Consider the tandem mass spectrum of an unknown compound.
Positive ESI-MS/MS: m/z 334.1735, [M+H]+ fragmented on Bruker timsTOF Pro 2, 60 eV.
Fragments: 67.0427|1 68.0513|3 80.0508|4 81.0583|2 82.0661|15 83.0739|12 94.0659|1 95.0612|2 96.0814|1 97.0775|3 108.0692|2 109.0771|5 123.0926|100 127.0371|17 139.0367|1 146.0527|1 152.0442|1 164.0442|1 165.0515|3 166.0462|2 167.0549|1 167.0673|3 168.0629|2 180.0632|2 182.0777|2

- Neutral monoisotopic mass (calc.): 333.1653
- Which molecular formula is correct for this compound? C18H21F2N3O
- Structure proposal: Cc1n[nH]c(C)c1C(C)C(=O)N1CCc2c(F)cc(F)cc2C1C
